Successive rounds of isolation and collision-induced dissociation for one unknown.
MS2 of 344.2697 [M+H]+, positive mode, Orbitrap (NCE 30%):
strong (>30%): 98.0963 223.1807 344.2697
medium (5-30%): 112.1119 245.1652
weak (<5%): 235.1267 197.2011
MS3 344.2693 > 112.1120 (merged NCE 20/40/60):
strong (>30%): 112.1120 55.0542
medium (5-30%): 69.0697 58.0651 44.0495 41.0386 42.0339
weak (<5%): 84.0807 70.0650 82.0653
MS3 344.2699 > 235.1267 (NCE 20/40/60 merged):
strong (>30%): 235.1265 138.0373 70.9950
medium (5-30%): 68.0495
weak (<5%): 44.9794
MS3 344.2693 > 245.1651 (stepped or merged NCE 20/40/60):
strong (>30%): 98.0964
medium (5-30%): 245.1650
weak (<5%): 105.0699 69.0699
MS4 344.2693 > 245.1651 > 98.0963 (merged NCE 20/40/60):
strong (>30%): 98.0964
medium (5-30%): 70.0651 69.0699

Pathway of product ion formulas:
C21H34N3O+ -(C14H20N2O)-> C7H14N+
C21H34N3O+ -(C6H13N)-> C15H21N2O+ -(C9H9NO)-> C6H12N+
Candidate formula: C21H33N3O
SMILES: Cc1cccc(NC(=O)N2CCC(CN3CCCC(C)C3)CC2)c1C
